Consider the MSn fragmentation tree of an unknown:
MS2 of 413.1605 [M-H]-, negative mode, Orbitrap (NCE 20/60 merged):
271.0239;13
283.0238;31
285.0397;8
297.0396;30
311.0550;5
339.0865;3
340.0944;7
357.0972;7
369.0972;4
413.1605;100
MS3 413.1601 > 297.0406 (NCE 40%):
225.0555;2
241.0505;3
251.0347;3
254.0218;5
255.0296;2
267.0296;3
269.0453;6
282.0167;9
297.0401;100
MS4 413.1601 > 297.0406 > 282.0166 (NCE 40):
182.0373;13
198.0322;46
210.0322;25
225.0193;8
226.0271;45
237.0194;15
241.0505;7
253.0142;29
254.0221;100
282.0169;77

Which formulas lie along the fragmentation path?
C23H25O7- -(C7H16O)-> C16H9O6- -(CH3)-> C15H6O6-
formula: C23H26O7
np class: Shikimates and Phenylpropanoids > Xanthones
smiles: c1(O)c(O)cc2oc3cc(O)c(CC=C(C)C)c(O)c3c(=O)c2c1CCC(C)(C)O
name: Garcinone C
